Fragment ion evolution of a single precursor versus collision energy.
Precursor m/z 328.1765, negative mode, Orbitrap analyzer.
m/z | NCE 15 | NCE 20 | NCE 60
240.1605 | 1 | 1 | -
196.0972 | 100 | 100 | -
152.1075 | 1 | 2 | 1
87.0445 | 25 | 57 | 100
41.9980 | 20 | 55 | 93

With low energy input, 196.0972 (C10H14NO3-) is the prominent product ion; with high energy input, 87.0445 (C4H7O2-) is.
- The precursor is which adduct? [M-H]-
- Assign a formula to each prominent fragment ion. 196.0972 C10H14NO3-; 87.0445 C4H7O2-; 41.9980 CNO-
- what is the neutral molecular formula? C16H27NO6
- What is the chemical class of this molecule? Amino acids, peptides, and analogues
- Candidate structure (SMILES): CC(OC(=O)NCC1(CC(=O)O)CCCCC1)OC(=O)C(C)C
- So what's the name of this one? Gabapentin enacarbil
